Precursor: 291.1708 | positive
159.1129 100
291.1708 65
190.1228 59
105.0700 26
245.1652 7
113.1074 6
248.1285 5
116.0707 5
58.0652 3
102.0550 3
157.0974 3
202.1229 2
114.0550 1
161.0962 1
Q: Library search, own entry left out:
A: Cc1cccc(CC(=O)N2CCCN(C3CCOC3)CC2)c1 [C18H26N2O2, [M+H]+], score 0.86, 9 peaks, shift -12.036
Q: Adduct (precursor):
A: [M+H]+
Q: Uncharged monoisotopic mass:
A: 290.1630
Q: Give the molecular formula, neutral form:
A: C16H22N2O3
Q: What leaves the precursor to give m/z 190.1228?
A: C4H7NO2
Q: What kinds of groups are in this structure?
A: carboxylic acid; amide; tertiary amine; benzene ring
Q: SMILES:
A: CC(C(=O)N1CCCN(CC(=O)O)CC1)c1ccccc1
Q: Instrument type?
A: Orbitrap ID-X
Q: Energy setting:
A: 20% (normalized)
